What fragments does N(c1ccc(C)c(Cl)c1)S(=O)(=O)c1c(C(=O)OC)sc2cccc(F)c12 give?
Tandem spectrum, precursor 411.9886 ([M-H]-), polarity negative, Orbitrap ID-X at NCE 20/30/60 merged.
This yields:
125.9932 (rel. int. 8)
151.0009 (rel. int. 49)
151.9963 (rel. int. 30)
165.9878 (rel. int. 11)
181.0119 (rel. int. 4)
253.0356 (rel. int. 9)
267.9980 (rel. int. 7)
269.0057 (rel. int. 100)
270.0118 (rel. int. 3)
274.0081 (rel. int. 3)
278.0272 (rel. int. 6)
288.0040 (rel. int. 3)
312.0484 (rel. int. 10)
315.9989 (rel. int. 14)
327.0117 (rel. int. 5)
328.0192 (rel. int. 54)
333.9757 (rel. int. 10)
348.0253 (rel. int. 41)
391.9793 (rel. int. 4)
411.9877 (rel. int. 35)
